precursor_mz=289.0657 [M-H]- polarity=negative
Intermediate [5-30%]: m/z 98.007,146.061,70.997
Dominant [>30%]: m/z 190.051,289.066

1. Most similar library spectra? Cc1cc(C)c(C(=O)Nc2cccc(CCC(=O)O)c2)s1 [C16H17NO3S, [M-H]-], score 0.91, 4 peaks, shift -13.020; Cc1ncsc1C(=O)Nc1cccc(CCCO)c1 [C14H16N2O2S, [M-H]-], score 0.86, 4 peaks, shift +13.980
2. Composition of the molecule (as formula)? C14H14N2O3S
3. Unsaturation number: 9
4. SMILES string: Cc1ncsc1C(=O)Nc1ccc(CCC(=O)O)cc1
5. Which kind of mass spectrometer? Bruker timsTOF Pro 2
6. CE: 20 eV
7. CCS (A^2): 171.1
